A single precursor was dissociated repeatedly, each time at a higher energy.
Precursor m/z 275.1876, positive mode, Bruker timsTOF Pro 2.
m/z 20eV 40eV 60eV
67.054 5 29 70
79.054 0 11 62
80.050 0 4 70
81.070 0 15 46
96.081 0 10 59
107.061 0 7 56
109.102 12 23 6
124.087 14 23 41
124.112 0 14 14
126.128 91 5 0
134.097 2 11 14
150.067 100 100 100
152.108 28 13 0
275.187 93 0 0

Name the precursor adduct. [M+H]+
Formula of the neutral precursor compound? C15H22N4O
Proposed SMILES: Cc1cc(NC(=O)N2CCCC2C2CCC2)nnc1C
